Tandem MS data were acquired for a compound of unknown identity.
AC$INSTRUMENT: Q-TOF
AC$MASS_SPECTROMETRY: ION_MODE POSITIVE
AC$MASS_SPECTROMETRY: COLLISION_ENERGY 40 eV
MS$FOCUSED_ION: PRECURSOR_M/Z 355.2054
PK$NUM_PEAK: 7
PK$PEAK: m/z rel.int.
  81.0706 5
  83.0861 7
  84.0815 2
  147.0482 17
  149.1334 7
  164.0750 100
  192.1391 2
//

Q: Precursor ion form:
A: [M+H]+
Q: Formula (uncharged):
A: C18H30N2O3S
Q: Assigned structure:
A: C12CC3CC(C1)CC(C3)C2CNC(=O)NC1CCC(C)S(=O)(=O)C1
